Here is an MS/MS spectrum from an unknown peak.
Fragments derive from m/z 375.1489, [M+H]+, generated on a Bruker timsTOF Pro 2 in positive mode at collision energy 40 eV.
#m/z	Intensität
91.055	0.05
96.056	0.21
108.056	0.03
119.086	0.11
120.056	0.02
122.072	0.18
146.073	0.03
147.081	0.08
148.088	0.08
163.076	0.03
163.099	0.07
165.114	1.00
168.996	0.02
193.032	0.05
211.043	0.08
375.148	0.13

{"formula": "C18H22N4O3S", "rdbe": "10", "smiles": "CC1(C)Cc2cccc(S(=O)(=O)N3CCN(c4cccnn4)CC3)c2O1"}
